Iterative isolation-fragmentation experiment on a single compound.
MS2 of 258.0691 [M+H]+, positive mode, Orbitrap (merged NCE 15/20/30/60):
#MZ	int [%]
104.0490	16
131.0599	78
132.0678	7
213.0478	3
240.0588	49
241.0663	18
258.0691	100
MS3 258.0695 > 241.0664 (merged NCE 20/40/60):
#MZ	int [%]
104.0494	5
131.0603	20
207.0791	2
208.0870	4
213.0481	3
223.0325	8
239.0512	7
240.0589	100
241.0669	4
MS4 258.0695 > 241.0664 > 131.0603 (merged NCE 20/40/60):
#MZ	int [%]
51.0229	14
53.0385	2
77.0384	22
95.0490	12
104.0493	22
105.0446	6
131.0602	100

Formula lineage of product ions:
C13H12N3OS+ -(HO)-> C13H11N3S+ -(C5H4NS)-> C8H7N2+
formula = C13H11N3OS
smiles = ON=C(Cc1nc2ccccc2[nH]1)c1cccs1
